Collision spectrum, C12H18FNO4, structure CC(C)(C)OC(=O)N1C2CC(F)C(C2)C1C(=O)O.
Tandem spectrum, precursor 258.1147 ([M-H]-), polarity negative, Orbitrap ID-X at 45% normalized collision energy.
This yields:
strong (>30%): 158.0614 138.0553
medium (5-30%): 92.0499 164.0341 258.1140 71.0132 73.0654
